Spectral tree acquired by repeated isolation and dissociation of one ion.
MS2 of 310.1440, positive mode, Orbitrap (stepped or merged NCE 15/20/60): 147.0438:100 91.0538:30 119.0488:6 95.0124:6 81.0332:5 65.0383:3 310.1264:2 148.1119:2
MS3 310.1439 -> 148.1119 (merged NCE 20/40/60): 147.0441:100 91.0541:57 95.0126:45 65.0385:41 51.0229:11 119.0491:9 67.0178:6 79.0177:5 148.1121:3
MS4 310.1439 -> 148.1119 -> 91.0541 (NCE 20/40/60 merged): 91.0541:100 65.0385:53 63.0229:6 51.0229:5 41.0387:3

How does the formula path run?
C19H20NO3+ -(C9H6O3)-> C10H14N+ -(C3H7N)-> C7H7+
{"adduct": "[M+H]+", "formula": "C19H19NO3", "smiles": "c1(CNC(=O)C(CC)c2ccccc2)ccc(-c2ccoc2)o1"}
